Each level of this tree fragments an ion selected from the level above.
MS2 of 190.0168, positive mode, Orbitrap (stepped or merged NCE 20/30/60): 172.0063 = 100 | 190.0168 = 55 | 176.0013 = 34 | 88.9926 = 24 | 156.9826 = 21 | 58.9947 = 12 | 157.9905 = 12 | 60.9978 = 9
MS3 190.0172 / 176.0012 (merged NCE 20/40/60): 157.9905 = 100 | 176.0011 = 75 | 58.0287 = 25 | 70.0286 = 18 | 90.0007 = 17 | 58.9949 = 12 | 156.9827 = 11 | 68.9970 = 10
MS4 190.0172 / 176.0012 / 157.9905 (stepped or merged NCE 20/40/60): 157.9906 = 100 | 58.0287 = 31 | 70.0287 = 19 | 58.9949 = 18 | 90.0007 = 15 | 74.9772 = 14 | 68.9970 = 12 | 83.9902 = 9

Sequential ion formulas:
C6H8NO4S+, minus CH2 gives C5H6NO4S+, minus H2O gives C5H4NO3S+
{"adduct": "[M+H]+", "formula": "C6H7NO4S", "smiles": "C(=O)(O)c1c(OC)nsc1OC"}
